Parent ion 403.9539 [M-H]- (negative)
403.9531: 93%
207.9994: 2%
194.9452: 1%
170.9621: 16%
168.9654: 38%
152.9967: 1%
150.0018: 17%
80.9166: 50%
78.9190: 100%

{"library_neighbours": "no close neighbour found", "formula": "C16H12BrN3OS2", "diagnostic_ions": "78.9190 = bromide", "rdbe": "12", "smiles": "O=C(Cc1ccc(Br)cc1)Nc1ccc(Sc2nncs2)cc1", "instrument": "Bruker timsTOF Pro 2", "collision_energy": "20/40/60 eV combined", "ccs": "191.3"}
